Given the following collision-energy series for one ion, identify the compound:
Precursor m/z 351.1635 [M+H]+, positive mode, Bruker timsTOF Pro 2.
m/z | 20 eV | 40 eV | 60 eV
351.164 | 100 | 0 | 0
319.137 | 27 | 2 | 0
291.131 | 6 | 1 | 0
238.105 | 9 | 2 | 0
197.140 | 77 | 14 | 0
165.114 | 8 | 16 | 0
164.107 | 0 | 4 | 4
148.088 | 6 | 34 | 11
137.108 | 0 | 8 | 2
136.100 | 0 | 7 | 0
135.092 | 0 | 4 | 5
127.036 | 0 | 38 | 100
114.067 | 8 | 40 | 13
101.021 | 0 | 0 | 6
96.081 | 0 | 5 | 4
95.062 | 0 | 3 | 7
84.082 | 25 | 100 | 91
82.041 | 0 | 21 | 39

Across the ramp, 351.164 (C17H21F2N4O2+) is the base peak at the low end and 127.036 (C7H5F2+) at the high end.
Fragments: 319.137 C16H17F2N4O+, 197.140 C9H17N4O+, 127.036 C7H5F2+, 114.067 C4H8N3O+, 84.082 C5H10N+
Formula: C17H20F2N4O2
Smiles: COCc1n[nH]c(C2CCCCN2C(=O)Cc2cc(F)ccc2F)n1
